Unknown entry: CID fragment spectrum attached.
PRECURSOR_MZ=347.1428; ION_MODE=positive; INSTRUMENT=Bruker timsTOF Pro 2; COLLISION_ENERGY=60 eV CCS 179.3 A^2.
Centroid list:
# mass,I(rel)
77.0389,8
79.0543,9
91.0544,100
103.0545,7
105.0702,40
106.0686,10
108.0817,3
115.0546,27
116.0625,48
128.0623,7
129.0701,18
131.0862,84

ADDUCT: [M+H]+
FORMULA: C18H22N2O3S
SMILES: Cc1ccc(CC(C)C(=O)Nc2cccc(CS(N)(=O)=O)c2)cc1
NAME: 2-methyl-3-(4-methylphenyl)-N-[3-(sulfamoylmethyl)phenyl]propanamide
